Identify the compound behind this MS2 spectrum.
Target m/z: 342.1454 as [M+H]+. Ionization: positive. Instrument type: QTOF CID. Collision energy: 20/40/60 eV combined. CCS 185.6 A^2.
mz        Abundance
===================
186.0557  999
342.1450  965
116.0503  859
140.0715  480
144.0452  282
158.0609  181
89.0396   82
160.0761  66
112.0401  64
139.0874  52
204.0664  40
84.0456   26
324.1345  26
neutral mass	341.1376
fragments	186.0557 C11H8NO2+; 158.0609 C10H8NO+; 144.0452 C9H6NO+; 140.0715 C7H10NO2+; 116.0503 C8H6N+
formula	C18H19N3O4
smiles	C(CNC(=O)c1nc(-c2ccccc2)oc1C)CN1C(=O)CCC1=O
name	N-[3-(2,5-dioxopyrrolidin-1-yl)propyl]-5-methyl-2-phenyl-1,3-oxazole-4-carboxamide
